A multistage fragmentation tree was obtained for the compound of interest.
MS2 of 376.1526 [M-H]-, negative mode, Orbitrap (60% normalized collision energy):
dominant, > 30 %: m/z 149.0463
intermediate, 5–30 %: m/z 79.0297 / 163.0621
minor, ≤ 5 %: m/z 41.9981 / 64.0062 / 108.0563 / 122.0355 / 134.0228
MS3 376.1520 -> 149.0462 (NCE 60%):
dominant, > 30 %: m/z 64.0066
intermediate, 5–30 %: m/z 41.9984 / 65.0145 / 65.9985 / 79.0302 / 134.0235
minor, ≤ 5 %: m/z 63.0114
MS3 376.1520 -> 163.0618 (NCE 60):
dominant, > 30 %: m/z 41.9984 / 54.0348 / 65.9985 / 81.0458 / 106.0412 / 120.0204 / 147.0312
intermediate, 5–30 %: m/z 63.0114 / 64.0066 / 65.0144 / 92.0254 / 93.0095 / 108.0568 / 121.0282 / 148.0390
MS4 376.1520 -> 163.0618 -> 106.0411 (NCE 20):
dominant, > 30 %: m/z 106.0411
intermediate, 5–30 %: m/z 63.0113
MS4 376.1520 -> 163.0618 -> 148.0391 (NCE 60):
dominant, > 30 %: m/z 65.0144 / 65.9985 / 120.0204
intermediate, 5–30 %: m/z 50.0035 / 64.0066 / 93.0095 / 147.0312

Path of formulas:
C19H18N7O2- -(C13H13N3O)-> C6H5N4O-
C19H18N7O2- -(C12H11N3O)-> C7H7N4O- -(C2H3NO)-> C5H4N3-
C19H18N7O2- -(C12H11N3O)-> C7H7N4O- -(CH3)-> C6H4N4O-
1. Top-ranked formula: C19H19N7O2
2. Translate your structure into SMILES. Cc1cc(NC(=O)Cn2cnc3c(cnn3C)c2=O)n(Cc2ccccc2)n1
